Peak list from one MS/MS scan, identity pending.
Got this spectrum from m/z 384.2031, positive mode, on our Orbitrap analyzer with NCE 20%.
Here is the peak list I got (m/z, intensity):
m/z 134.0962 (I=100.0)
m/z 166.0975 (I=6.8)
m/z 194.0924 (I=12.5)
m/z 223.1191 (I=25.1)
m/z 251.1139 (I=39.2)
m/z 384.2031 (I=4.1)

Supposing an [M+H]+ ion, M works out to 384.2031 - 1.0073 = 383.1958 Da.
Tolerance 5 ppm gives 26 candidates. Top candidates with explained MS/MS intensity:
C20H25N5O3 +0.2 ppm, 100%
C15H26ClN9O +2.5 ppm, 100%
C17H26FN5O4 -2.8 ppm, 100%
C14H26N9O2P +2.9 ppm, 100%
Fragment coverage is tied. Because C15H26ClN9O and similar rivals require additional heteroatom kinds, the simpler C20H25N5O3 is chosen (+0.2 ppm; RDBE 11).
Breaking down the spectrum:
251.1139 C11H15N4O3+, loss of C9H11N
223.1191 C10H15N4O2+, loss of C10H11NO
194.0924 C9H12N3O2+, loss of C11H14N2O
166.0975 C8H12N3O+, loss of C12H14N2O2
134.0962 C9H12N+, loss of C11H14N4O3
Substructure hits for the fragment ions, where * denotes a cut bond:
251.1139 *C(=O)CNC(=O)Cn1nc2n(c1=O)CCCCC2
223.1191 *CNC(=O)Cn1nc2n(c1=O)CCCCC2
194.0924 *C(=O)Cn1nc2n(c1=O)CCCCC2
166.0975 *Cn1nc2n(c1=O)CCCCC2
Our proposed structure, O=C(Cn1nc2n(c1=O)CCCCC2)NCC(=O)N1CCc2ccccc2C1, matches the formula C20H25N5O3.
